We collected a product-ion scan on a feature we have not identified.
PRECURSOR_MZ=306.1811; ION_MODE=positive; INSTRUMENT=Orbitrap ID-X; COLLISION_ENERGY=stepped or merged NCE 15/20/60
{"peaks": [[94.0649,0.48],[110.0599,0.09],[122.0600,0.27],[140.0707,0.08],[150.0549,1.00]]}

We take [M+H]+, so the intact neutral weighs 306.1811 - 1.0073 = 305.1738 Da.
The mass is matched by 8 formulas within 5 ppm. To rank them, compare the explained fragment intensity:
C16H23N3O3 -0.4 ppm, 100%
C10H24N7O2P +3.0 ppm, 48%
C9H20FN9O2 +4.7 ppm, 48%
Fragment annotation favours C16H23N3O3, with a -0.4 ppm error and RDBE of 7.
The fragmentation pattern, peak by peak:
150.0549 C8H8NO2+, loss of C8H16N2O
140.0707 C7H10NO2+, loss of C9H14N2O
122.0600 C7H8NO+, loss of C9H16N2O2
110.0599 C6H8NO+, loss of C10H16N2O2
94.0649 C6H8N+, loss of C10H16N2O3
Suggested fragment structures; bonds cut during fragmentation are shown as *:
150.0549 *C(=O)Cn1ccc(C)cc1=O
122.0600 *Cn1ccc(C)cc1=O
110.0599 *n1ccc(C)cc1=O
Match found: C16H23N3O3 / Cc1ccn(CC(=O)N2CCNC(=O)C2CC(C)C)c(=O)c1
